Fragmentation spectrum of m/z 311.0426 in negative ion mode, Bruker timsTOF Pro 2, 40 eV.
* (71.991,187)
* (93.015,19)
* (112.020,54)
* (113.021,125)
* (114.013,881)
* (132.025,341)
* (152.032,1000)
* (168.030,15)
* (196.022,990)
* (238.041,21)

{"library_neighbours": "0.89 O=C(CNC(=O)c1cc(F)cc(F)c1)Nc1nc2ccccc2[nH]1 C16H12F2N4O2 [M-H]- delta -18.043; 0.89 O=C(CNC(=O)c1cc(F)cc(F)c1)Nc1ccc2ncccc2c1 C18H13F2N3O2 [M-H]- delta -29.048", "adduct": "[M-H]-", "candidate_formulas": "C6H16Cl2F2N6S (-1.1 ppm), C14H8N4O5 (+1.3 ppm), C12H10F2N4O2S (+2.0 ppm), C8H13ClN4O7 (+8.3 ppm), C9H12Cl2F2N6 (+9.7 ppm); 80 CHNOPSFCl formulas within 10 ppm", "formula": "C12H10F2N4O2S", "precursor_ion": "C12H9F2N4O2S-", "smiles": "Cc1nsc(NC(=O)CNC(=O)c2cc(F)cc(F)c2)n1", "name": "2-[(3,5-difluorophenyl)formamido]-N-(3-methyl-1,2,4-thiadiazol-5-yl)acetamide"}
